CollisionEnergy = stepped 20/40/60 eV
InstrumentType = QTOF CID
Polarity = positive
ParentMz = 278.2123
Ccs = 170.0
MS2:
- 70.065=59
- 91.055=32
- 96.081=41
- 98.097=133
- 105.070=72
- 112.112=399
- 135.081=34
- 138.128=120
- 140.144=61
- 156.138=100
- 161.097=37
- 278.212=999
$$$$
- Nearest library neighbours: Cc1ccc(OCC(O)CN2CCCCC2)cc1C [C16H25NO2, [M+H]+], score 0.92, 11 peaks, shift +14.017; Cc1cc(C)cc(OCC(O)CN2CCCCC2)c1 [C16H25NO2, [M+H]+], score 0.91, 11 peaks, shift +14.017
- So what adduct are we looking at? [M+H]+
- Candidate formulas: C14H28FNO3 (-1.1 ppm), C17H27NO2 (+3.0 ppm), C12H28ClN5 (+6.1 ppm), C10H24FN7O (+8.6 ppm); 6 CHNOPSFCl formulas within 10 ppm
- Write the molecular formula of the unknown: C17H27NO2
- Which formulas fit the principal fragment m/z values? 156.138 C9H18NO+, 138.128 C9H16N+, 112.112 C7H14N+, 105.070 C8H9+, 98.097 C6H12N+
- Functional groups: alcohol, tertiary amine, benzene ring, piperidine
- Structure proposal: Cc1ccc(OCC(O)CN2CCC(C)CC2)cc1C
